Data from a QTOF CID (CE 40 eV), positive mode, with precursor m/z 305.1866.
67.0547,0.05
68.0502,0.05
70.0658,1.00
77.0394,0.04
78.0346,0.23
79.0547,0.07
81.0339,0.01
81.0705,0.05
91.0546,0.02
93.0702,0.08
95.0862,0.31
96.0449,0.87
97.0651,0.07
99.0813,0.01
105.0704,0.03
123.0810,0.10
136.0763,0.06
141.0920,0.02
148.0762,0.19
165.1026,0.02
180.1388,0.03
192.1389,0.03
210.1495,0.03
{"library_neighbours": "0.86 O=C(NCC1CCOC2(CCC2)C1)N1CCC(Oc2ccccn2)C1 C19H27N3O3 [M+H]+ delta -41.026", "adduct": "[M+H]+", "formula": "C17H24N2O3", "rdbe": "7", "smiles": "O=C(CCC1CCOCC1)N1CCC(Oc2ccccn2)C1"}
